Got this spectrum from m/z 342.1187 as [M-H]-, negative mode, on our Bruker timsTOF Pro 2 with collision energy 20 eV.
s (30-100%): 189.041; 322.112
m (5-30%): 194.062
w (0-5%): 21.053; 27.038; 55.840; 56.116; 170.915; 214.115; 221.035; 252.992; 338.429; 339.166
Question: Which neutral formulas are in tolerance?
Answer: C9H22FN7O2S2 (-0.2 ppm), C14H16F3N5O2 (+1.1 ppm), C12H22FNO9 (-5.5 ppm); 60 CHNOPSFCl formulas within 10 ppm
Question: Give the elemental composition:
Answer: C14H16F3N5O2
Question: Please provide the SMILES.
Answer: Cc1cc(C(=O)N2CCCCC2c2nnc(CC(F)(F)F)o2)[nH]n1
Question: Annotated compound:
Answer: 1-(3-methyl-1H-pyrazole-5-carbonyl)-2-[5-(2,2,2-trifluoroethyl)-1,3,4-oxadiazol-2-yl]piperidine
